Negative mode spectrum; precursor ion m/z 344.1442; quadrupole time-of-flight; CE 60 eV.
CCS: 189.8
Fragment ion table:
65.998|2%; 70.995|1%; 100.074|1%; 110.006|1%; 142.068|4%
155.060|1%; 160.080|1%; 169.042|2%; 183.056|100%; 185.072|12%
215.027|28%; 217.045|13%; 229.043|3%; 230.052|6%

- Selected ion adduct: [M-H]-
- Provide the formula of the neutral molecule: C18H23N3O2S
- Resolved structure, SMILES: Cc1c(-c2ccccc2)[nH]c(SCCN2CCOC(C)C2)nc1=O
